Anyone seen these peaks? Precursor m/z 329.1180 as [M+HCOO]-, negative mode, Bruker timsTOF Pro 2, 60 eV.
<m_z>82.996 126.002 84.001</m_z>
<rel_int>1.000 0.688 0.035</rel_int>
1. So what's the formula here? C13H20N2O3S
2. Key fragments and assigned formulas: 126.002 C5H4NOS-, 82.996 C4H3S-
3. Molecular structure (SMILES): COC(CNC(=O)c1cc(C(N)=O)cs1)C(C)(C)C
